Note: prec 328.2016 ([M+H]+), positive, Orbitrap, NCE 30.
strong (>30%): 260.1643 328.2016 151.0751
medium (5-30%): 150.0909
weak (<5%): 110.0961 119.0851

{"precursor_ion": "C19H26N3O2+", "fragments": "260.1643 C16H22NO2+; 151.0751 C9H11O2+; 150.0909 C9H12NO+; 110.0961 C7H12N+", "formula": "C19H25N3O2", "rdbe": "9", "groups": "methoxy, tertiary amine, benzene ring, piperidine, pyrrolidine, pyrazole", "smiles": "COc1cc(CN2C3CCC2CC(n2cccn2)C3)cc(OC)c1"}
